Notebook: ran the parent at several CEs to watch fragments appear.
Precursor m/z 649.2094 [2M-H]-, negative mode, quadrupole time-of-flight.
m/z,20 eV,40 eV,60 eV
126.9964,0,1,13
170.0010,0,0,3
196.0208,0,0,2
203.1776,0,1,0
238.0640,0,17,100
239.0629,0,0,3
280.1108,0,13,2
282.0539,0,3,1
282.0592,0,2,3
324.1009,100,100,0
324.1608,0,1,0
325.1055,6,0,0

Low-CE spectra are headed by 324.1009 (C16H19ClNO4-); high-CE spectra are headed by 238.0640 (C12H13ClNO2-).
1. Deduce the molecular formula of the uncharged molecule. C16H20ClNO4
2. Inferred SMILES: CC(C)Oc1ccc(Cl)cc1C(=O)N1CCCC(C(=O)O)C1
